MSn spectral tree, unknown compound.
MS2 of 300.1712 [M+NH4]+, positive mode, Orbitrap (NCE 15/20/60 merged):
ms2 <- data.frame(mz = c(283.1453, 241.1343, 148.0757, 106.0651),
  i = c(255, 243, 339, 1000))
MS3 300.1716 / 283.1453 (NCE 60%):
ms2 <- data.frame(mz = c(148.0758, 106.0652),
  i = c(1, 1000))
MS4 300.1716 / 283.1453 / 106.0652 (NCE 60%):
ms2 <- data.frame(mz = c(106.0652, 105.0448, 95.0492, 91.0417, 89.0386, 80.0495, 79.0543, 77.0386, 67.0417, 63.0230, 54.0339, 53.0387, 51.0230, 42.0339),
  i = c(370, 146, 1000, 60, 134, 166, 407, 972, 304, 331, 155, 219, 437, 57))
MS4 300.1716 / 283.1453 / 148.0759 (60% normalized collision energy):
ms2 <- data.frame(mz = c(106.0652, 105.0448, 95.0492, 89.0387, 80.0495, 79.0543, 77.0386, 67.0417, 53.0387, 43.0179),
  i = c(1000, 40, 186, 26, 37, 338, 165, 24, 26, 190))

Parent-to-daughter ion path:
C17H22N3O2+, minus H3N gives C17H19N2O2+, minus C10H11NO2 gives C7H8N+
C17H22N3O2+, minus H3N gives C17H19N2O2+, minus C8H9NO gives C9H10NO+
FORMULA	C17H18N2O2
CLASS	Benzene and substituted derivatives / Diphenylmethanes
SMILES	CC(=O)Nc1ccc(Cc2ccc(NC(C)=O)cc2)cc1
NAME	4',4''-Methylenebis(acetanilide)
